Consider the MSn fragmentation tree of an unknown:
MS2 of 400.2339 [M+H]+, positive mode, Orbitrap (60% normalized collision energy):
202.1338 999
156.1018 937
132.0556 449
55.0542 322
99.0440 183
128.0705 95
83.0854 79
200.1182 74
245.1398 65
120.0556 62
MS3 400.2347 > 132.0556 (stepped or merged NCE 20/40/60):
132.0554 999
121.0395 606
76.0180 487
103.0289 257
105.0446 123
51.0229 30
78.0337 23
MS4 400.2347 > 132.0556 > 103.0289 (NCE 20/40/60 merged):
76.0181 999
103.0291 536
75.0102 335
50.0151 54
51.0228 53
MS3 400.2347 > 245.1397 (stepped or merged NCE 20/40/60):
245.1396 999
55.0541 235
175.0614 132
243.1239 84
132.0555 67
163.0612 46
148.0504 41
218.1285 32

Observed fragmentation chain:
C21H30N5O3+ -(C14H24N2O3)-> C7H6N3+ -(CH3N)-> C6H3N2+
C21H30N5O3+ -(C8H13NO2)-> C13H17N4O+
Question: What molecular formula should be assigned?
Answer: C21H29N5O3
Question: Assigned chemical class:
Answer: Organoheterocyclic compounds > Azaspirodecane derivatives
Question: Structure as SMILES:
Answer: CC1CCCN(c2ccc(-c3noc(CN4CCC5(CC4)OCCO5)n3)cn2)C1
